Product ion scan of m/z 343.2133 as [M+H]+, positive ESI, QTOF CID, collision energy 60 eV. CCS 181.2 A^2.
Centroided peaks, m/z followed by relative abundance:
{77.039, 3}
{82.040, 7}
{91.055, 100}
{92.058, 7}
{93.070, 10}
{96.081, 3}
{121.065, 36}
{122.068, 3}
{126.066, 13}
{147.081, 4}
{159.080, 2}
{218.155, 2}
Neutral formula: C19H26N4O2
Proper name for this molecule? 2-(2-methoxyphenyl)-5-methyl-1-({5H,6H,8H-[1,2,4]triazolo[3,4-c][1,4]oxazin-3-yl}methyl)piperidine
Structure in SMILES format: COc1ccccc1C1CCC(C)CN1Cc1nnc2n1CCOC2
